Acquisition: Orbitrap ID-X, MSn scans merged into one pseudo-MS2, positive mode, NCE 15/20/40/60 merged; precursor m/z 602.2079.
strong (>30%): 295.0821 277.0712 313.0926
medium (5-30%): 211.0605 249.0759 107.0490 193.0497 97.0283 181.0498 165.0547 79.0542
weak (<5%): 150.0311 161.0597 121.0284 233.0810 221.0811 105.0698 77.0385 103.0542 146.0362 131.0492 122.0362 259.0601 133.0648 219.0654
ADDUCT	[M+NH4]+
FORMULA	C26H32O15
PRECURSOR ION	C26H36NO15+
FRAGMENTS	313.0926 C14H17O8+, 295.0821 C14H15O7+, 277.0712 C14H13O6+, 249.0759 C13H13O5+, 211.0605 C10H11O5+, 193.0497 C10H9O4+, 107.0490 C7H7O+, 97.0283 C5H5O2+
NAME	Seguinoside F
SMILES	COc1cc(C(=O)OCC2(O)COC(OC3C(Oc4ccc(O)cc4)OC(CO)C(O)C3O)C2O)cc(OC)c1O
